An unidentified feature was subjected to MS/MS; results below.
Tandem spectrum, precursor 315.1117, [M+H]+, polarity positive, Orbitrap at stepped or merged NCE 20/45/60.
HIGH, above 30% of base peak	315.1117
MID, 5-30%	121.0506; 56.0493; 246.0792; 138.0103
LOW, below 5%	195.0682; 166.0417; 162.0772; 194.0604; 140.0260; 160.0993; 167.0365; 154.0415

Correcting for [M+H]+, the parent compound comes out at 315.1117 - 1.0073 = 314.1044 Da.
A 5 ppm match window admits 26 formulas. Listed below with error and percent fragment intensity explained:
C15H15ClN6 -0.8 ppm, 100%
C10H12F2N8O2 -2.2 ppm, 86%
C11H16FN6O2P -3.9 ppm, 86%
C12H16ClFN6O -4.4 ppm, 100%
Rather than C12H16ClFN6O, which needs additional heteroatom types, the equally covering C15H15ClN6 is selected (-0.8 ppm, RDBE 11).
Peak-by-peak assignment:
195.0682 C10H12ClN2+, loss of C5H4N4
166.0417 C9H9ClN+, loss of C6H7N5
138.0103 C7H5ClN+, loss of C8H11N5
121.0506 C5H5N4+, loss of C10H11ClN2
56.0493 C3H6N+, loss of C12H10ClN5
Substructures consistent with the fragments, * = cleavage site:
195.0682 *N1CCN(c2ccc(Cl)cc2)CC1
121.0506 *c1ccc2nncn2n1
Solution: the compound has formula C15H15ClN6 and SMILES Clc1ccc(N2CCN(c3ccc4nncn4n3)CC2)cc1.
